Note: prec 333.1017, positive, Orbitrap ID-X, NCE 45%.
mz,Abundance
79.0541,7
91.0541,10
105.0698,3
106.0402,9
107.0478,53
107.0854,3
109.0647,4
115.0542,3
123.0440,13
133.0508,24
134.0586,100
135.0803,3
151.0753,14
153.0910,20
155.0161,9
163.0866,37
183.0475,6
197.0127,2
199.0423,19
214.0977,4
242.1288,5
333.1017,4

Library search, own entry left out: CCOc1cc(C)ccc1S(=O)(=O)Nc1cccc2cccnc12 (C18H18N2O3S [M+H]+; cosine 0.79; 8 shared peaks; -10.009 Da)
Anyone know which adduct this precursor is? [M+H]+
Empirical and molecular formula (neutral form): C15H16N4O3S
Fragment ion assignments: 199.0423 C9H11O3S+, 155.0161 C7H7O2S+, 134.0586 C6H6N4+, 133.0508 C6H5N4+, 91.0541 C7H7+
SMILES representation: CCOc1ccc(S(=O)(=O)Nc2cnc3ccnn3c2)cc1C
